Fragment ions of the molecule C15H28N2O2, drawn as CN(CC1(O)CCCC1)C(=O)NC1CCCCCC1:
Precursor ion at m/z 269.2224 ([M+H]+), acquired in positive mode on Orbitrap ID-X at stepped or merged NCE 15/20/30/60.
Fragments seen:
m/z  相対強度  帰属
112.112  100  C7H14N+
251.212  91  C15H27N2O+
81.070  45  C6H9+
130.122  38  C7H16NO+
44.049  30  C2H6N+
269.222  30  C15H29N2O2+
55.054  16  C4H7+
79.054  8  C6H7+
70.065  5  C4H8N+
